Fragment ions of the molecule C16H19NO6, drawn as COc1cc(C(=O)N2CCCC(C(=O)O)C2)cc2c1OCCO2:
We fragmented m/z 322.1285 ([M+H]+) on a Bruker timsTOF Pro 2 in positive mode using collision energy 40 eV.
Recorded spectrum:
[107.014 (34) <C6H3O2+>; 137.024 (65) <C7H5O3+>; 165.055 (223) <C9H9O3+>; 193.050 (999) <C10H9O4+>]
